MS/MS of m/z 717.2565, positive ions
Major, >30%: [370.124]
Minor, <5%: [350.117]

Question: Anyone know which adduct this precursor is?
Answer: [2M+Na]+
Question: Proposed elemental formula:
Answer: C19H19F2NO3
Question: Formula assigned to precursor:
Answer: C38H38F4N2NaO6+
Question: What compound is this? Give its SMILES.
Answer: O=C(c1cc2ccccc2cc1OC(F)F)N1CCOC2(CCC2)C1
Question: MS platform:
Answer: Bruker timsTOF Pro 2
Question: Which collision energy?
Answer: 40 eV
Question: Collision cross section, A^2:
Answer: 259.1
